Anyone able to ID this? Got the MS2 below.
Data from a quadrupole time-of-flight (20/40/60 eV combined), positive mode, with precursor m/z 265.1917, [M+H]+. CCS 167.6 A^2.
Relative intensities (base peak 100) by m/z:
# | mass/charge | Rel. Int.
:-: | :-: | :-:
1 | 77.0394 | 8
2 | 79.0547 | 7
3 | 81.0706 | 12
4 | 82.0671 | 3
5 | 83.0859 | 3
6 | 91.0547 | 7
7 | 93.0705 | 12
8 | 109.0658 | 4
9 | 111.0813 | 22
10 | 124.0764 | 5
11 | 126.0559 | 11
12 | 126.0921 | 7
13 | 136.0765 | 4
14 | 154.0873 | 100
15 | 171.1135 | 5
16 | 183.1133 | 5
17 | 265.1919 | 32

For [M+H]+ the neutral molecule weighs 265.1917 - 1.0073 = 264.1844.
Neutral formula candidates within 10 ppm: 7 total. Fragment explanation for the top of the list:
C8H24N8S -0.2 ppm, 53%
C15H24N2O2 +2.4 ppm, 99%
C10H25ClN6 +5.7 ppm, 6%
C8H21FN8O +8.3 ppm, 23%
Fragment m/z 111.0813 (C7H11O+) is derivable from C15H24N2O2 only; C8H24N8S lacks the atoms for it.
Since C15H24N2O2 explains more fragment intensity than any rival, it was chosen (+2.4 ppm, RDBE 5).
With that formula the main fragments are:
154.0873 C8H12NO2+, loss of C7H13N
126.0921 C7H12NO+, loss of C8H13NO
126.0559 C6H8NO2+, loss of C9H17N
111.0813 C7H11O+, loss of C8H14N2O
93.0705 C7H9+, loss of C8H16N2O2
91.0547 C7H7+, loss of C8H18N2O2
81.0706 C6H9+, loss of C9H16N2O2
79.0547 C6H7+, loss of C9H18N2O2
77.0394 C6H5+, loss of C9H20N2O2
Structure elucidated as O=C(NC1CC12CCCC2)N1CCC2(CCOC2)C1; its formula is C15H24N2O2.
The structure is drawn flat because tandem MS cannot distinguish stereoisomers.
